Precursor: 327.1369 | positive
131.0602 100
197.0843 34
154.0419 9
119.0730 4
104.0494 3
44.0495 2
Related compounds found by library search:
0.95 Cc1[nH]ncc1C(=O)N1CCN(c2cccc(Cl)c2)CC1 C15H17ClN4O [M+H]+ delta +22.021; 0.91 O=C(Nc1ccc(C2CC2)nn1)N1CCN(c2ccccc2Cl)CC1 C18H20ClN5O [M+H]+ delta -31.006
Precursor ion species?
[M+H]+
Molecular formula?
C18H19ClN4
Formula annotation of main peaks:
197.0843 C10H14ClN2+; 154.0419 C8H9ClN+; 131.0602 C8H7N2+; 119.0730 C8H9N+
Candidate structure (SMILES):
Clc1ccc(N2CCN(Cc3c[nH]c4ncccc34)CC2)cc1
Which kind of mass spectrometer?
Orbitrap ID-X
Which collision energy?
NCE 15/20/60 merged
